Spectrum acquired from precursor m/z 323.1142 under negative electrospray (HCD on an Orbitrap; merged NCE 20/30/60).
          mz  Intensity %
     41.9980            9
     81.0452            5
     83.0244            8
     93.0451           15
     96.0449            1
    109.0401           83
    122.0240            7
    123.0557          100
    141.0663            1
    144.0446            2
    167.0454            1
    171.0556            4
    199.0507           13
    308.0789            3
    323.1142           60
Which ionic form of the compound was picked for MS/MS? [M-H]-. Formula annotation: C17H16N4O3. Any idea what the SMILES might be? Cc1cc(=O)n(CC(=O)NCc2ccc(-c3ccoc3)nc2)cn1.
